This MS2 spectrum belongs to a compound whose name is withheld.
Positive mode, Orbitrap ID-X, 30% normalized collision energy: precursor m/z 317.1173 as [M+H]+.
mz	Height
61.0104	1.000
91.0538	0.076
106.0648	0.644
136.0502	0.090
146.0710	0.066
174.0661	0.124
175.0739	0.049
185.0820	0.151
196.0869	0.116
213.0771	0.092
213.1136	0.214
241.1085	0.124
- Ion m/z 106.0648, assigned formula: C7H8N+
- Name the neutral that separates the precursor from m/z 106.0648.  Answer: C7H9N5OS
- Give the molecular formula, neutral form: C14H16N6OS
- Predicted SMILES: CSCCC(C(=O)Nc1ccn2nnnc2c1)n1cccc1
